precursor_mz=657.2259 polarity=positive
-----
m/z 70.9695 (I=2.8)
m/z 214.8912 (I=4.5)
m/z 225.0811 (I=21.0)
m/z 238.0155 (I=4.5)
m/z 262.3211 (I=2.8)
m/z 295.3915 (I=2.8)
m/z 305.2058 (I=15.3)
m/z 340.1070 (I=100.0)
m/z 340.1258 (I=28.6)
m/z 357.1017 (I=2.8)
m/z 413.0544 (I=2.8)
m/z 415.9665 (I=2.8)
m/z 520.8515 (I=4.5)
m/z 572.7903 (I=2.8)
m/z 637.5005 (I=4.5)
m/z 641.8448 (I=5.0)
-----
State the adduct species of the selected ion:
[2M+Na]+
Write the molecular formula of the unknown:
C16H16FN3O3
Annotate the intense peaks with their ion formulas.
340.1070 C16H16FN3NaO3+
Instrument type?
Bruker timsTOF Pro 2
Which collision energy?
40 eV
Collision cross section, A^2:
245.3
